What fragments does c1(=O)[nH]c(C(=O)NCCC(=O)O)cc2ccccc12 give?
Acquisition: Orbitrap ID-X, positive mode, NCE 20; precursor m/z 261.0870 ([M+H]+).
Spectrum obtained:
strong (>30%): 189.066 [C10H9N2O2+] 190.050 201.066 [C11H9N2O2+] 243.077 [C13H11N2O3+]
medium (5-30%): 162.055 171.056 [C10H7N2O+] 226.050 [C13H8NO3+] 261.087 [C13H13N2O4+]
